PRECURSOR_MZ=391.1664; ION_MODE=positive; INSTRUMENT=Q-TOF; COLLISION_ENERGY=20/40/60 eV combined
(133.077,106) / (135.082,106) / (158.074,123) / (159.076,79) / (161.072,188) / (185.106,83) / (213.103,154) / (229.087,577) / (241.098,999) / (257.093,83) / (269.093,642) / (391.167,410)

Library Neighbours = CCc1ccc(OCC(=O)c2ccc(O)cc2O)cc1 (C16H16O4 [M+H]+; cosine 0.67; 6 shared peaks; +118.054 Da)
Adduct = [M+H]+
Candidate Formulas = C17H27ClF4O3 (+1.6 ppm), C17H24F2N2O6 (-2.9 ppm), C23H22N2O4 (+3.0 ppm), C15H32ClFN2O2S2 (+3.5 ppm), C14H21F3N8S (+7.5 ppm); 122 CHNOPSFCl formulas within 10 ppm
Formula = C23H22N2O4
Smiles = c1cccc2c1N(C)C(=O)CN2C(=O)c1ccc(COc2ccc(C)cc2C)o1
Name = 4-{5-[(2,4-dimethylphenoxy)methyl]furan-2-carbonyl}-1-methyl-1,2,3,4-tetrahydroquinoxalin-2-one
